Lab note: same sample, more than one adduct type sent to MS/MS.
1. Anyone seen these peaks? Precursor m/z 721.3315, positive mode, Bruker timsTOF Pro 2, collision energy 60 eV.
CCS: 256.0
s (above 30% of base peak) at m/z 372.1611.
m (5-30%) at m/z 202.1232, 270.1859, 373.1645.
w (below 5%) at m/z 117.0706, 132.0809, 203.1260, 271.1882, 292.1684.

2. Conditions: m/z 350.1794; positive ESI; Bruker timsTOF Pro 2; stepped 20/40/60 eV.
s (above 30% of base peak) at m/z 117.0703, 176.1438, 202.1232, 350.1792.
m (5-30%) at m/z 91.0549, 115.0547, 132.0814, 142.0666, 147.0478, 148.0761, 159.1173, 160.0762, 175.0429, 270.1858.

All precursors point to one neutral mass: 349.1711 from 721.3315 as [2M+Na]+; 349.1721 from 350.1794 as [M+H]+.
Q: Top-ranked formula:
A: C19H27NO3S
Q: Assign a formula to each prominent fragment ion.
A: from the [2M+Na]+ precursor, 372.1611 C19H27NNaO3S+
Q: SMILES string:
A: CCCC1c2ccccc2CCN1C(=O)CC1(CS(C)(=O)=O)CC1
